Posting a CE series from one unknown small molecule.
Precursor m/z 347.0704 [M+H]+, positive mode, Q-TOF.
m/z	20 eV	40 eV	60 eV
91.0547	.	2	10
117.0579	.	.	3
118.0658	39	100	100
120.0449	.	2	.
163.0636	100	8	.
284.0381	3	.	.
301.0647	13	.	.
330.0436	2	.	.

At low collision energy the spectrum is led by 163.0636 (C9H9NO2+); at high energy, 118.0658 (C8H8N+) takes over.
Interpreted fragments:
301.0647 C15H13N2O3S+, 163.0636 C9H9NO2+, 118.0658 C8H8N+, 91.0547 C7H7+
Formula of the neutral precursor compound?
C16H14N2O5S
Translate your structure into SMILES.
c1cccc2c1N(S(=O)(=O)c1cccc(C(N)=O)c1)C(C(=O)O)C2
